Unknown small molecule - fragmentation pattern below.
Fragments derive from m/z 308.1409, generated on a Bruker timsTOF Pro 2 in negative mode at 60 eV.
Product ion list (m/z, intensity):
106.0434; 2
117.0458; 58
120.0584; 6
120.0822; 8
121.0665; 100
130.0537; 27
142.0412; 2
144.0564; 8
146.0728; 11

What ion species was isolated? [M-H]-
Neutral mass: 309.1477
Ion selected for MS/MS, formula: C18H18N3O2-
Assign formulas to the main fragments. 130.0537 C8H6N2-; 121.0665 C8H9O-; 117.0458 C7H5N2-
Write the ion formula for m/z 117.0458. C7H5N2-
Which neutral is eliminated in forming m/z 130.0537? C10H12NO2
Best-fit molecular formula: C18H19N3O2
What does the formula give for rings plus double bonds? 11
Structural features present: amide; benzene ring; imidazole
Assigned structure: Cc1cccc(C)c1OCC(=O)NCc1nc2ccccc2[nH]1
